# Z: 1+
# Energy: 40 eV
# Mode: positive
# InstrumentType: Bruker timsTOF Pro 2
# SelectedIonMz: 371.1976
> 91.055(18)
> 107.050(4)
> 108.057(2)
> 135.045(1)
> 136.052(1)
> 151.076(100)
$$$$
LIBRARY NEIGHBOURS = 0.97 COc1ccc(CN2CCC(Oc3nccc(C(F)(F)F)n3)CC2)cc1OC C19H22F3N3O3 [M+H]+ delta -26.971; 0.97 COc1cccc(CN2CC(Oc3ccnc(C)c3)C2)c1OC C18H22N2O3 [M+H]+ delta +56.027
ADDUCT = [M+H]+
NEUTRAL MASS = 370.1893
CANDIDATE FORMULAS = C21H26N2O4 (+2.9 ppm), C16H24F2N6O2 (-6.9 ppm), C19H25F3N2O2 (+9.5 ppm); 60 CHNOPSFCl formulas within 10 ppm
FORMULA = C21H26N2O4
DIAGNOSTIC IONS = 107.050 = hydroxybenzyl; 91.055 = benzyl/tropylium
NAME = 1-benzyl-N-[(3,4-dimethoxyphenyl)methyl]-3-hydroxypyrrolidine-3-carboxamide
SMILES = COc1ccc(CNC(=O)C2(O)CCN(Cc3ccccc3)C2)cc1OC
